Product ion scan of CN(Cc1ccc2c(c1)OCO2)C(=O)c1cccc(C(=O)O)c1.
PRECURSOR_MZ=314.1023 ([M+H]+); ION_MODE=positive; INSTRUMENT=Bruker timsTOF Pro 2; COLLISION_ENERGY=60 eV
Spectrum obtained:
77.039 (0.71) [C6H5+]
79.055 (0.20) [C6H7+]
105.034 (0.28) [C7H5O+]
121.029 (0.03) [C7H5O2+]
135.044 (1.00) [C8H7O2+]
